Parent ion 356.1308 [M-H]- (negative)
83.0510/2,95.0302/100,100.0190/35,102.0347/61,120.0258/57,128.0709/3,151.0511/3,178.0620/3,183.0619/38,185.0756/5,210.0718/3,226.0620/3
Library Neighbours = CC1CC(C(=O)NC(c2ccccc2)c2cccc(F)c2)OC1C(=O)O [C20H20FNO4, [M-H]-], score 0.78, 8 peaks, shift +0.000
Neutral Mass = 357.1376
Formula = C20H20FNO4
Smiles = CC1CC(C(=O)NC(c2ccccc2)c2ccc(F)cc2)OC1C(=O)O
Instrument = Bruker timsTOF Pro 2
Collision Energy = 60 eV
Ccs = 185.9
